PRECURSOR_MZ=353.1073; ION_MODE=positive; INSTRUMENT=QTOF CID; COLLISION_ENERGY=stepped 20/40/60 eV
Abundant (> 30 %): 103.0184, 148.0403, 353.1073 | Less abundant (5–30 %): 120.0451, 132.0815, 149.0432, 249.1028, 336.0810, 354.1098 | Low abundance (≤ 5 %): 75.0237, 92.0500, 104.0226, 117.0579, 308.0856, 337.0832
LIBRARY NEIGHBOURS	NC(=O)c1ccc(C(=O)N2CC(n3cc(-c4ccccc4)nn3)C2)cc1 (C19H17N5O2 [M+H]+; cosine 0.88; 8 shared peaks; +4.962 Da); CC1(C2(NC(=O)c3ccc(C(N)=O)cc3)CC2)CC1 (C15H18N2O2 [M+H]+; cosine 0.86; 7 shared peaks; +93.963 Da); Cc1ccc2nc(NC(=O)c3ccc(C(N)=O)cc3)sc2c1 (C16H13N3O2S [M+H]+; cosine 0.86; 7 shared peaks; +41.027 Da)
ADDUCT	[M+H]+
FORMULA	C18H16N4O2S
FRAGMENTS	336.0810 C18H14N3O2S+, 148.0403 C8H6NO2+, 120.0451 C7H6NO+, 103.0184 C7H3O+, 75.0237 C6H3+
NEUTRAL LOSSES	H3N (ammonia) to 336.0810
SMILES	Cc1ccc(-c2nnc(NC(=O)c3ccc(C(N)=O)cc3)s2)c(C)c1
